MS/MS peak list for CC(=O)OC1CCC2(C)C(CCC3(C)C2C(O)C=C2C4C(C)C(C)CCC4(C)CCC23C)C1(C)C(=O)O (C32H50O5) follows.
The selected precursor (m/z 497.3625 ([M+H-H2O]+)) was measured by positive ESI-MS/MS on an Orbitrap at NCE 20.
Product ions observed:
tall, >30% at m/z 217.1953 [C16H25+] 437.3420 [C30H45O2+] 187.1480 [C14H19+] 233.1536 [C15H21O2+] 205.1951 [C15H25+] 95.0853 [C7H11+] 109.1009 [C8H13+] 121.1010 [C9H13+].
medium, 5-30% at m/z 191.1794 [C14H23+] 203.1792 [C15H23+] 273.1850 [C18H25O2+] 341.2481 [C23H33O2+].
